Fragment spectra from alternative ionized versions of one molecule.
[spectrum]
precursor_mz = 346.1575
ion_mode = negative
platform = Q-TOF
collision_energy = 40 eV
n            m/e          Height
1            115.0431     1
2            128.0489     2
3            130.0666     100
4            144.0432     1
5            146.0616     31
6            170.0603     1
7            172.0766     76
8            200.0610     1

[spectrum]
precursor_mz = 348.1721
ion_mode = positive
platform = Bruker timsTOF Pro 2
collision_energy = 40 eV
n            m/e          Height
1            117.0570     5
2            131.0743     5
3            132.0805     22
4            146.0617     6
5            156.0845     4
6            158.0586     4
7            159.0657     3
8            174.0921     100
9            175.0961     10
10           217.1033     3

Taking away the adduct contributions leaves 347.1648 from 346.1575 as [M-H]-; 347.1648 from 348.1721 as [M+H]+.
- Formula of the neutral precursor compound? C21H21N3O2
- List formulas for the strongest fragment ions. from the [M-H]- precursor, 172.0766 C11H10NO-, 146.0616 C9H8NO-, 130.0666 C9H8N-
- Molecular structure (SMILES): CC(NC(=O)c1cc2ccccc2n1C)c1ccc2c(c1)CCC(=O)N2
